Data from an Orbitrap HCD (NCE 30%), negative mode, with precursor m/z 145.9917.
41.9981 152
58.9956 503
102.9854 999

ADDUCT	[M-H]-
NEUTRAL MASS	146.9990
CANDIDATE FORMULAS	C4H5NO3S (-0.3 ppm)
FORMULA	C4H5NO3S
FRAGMENTS	102.9854 C3H3O2S-; 58.9956 C2H3S-; 41.9981 CNO-
NEUTRAL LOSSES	CHNO (isocyanic acid) to 102.9854
DIAGNOSTIC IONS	41.9981 = cyanate
CLASS	Amino acids, peptides, and analogues
NAME	Procysteine
SMILES	O=C1NC(C(=O)O)CS1
